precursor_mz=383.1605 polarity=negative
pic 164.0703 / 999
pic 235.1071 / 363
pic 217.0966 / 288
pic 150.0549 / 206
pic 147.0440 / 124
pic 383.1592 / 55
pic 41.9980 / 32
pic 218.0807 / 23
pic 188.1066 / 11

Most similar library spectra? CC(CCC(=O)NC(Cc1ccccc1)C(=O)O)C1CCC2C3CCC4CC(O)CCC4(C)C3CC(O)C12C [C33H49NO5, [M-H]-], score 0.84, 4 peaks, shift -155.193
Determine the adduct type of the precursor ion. [M-H]-
Neutral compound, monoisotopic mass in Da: 384.1685
Possible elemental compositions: C11H22F2N8O5 (-0.9 ppm), C22H25FN2OS (+1.6 ppm), C21H24N2O5 (-1.9 ppm), C17H20F4N6 (-2.0 ppm), C14H29FN4O3S2 (+3.3 ppm); 45 CHNOPSFCl formulas within 5 ppm
Deduce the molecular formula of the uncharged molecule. C21H24N2O5
Determine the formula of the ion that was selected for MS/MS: C21H23N2O5-
Identify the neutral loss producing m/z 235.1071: C9H8O2
Total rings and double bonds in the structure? 11
Moieties: carboxylic acid; amide; methoxy; benzene ring
Structure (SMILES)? COc1ccc(C(=O)NCCCC(=O)NC(Cc2ccccc2)C(=O)O)cc1
MS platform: Orbitrap ID-X
Collision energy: NCE 30%
